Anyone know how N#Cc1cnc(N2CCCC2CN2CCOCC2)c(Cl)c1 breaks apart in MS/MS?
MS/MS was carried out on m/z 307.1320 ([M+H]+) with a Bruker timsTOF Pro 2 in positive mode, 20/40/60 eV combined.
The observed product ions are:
136.990:12.1 "C6H2ClN2+";
156.056:2.6 "C9H6N3+";
166.017:24.7 "C7H5ClN3+";
178.017:11.4 "C8H5ClN3+";
192.033:13.0 "C9H7ClN3+";
220.064:100.0 "C11H11ClN3+";
307.133:14.9 "C15H20ClN4O+"
Collision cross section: 171.9
